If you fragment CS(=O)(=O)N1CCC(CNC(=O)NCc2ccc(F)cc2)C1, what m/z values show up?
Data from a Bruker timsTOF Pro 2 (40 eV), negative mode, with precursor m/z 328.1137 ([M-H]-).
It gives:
78.987	14,
79.984	3,
93.998	100,
95.030	7,
95.033	6,
122.040	4,
135.042	6,
148.042	13,
150.032	2,
150.036	4,
175.056	5,
175.072	3,
177.070	89,
250.135	5
